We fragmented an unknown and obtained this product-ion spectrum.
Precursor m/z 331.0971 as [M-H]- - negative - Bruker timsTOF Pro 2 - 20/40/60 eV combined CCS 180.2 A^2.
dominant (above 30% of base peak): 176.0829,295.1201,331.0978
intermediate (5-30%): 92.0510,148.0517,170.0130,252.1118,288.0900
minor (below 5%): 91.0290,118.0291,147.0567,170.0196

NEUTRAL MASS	332.1040
FRAGMENTS	295.1201 C16H15N4O2-, 176.0829 C9H10N3O-, 170.0130 C6H5ClN3O-, 148.0517 C7H6N3O-, 92.0510 C6H6N-
NEUTRAL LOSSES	ClH (hydrogen chloride) to 295.1201
FORMULA	C16H17ClN4O2
RDBE	10
NAME	1-(5-chloro-6-oxo-1,6-dihydropyridazin-4-yl)-N-phenylpiperidine-4-carboxamide
SMILES	O=C(Nc1ccccc1)C1CCN(c2cn[nH]c(=O)c2Cl)CC1
